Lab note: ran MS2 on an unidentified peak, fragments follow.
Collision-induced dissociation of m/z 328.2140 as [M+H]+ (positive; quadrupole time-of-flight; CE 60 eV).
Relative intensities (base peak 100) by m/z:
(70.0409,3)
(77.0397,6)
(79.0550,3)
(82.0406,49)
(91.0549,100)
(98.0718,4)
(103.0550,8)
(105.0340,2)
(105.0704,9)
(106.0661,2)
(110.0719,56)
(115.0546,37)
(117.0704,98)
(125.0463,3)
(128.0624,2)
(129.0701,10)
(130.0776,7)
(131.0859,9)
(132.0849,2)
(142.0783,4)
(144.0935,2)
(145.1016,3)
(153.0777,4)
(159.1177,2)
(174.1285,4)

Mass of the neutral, [M+H]+ basis: 328.2140 - 1.0073 = 327.2067 Da
Q: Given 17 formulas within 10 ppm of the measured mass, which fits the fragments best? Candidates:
C15H26FN5O2 -1.0 ppm, 88%
C18H25N5O +2.5 ppm, 96%
C16H30N3O2P -2.6 ppm, 85%
C15H29N5OS -7.8 ppm, 84%
Given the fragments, C18H25N5O is the most plausible formula (+2.5 ppm; RDBE 9).
Annotated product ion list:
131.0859 C10H11+, loss of C8H15N5O
129.0701 C10H9+, loss of C8H17N5O
117.0704 C9H9+, loss of C9H17N5O
115.0546 C9H7+, loss of C9H19N5O
110.0719 C5H8N3+, loss of C13H18N2O
91.0549 C7H7+, loss of C11H19N5O; benzyl/tropylium
82.0406 C3H4N3+, loss of C15H22N2O
Q: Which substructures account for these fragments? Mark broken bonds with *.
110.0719 *Cc1ncnn1CC
91.0549 *C(*)c1ccccc1
Taken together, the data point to N-[(1-ethyl-1H-1,2,4-triazol-5-yl)methyl]-4,4-dimethyl-2-phenylpyrrolidine-1-carboxamide (C18H25N5O; C1(c2ccccc2)CC(C)(C)CN1C(=O)NCc1ncnn1CC).
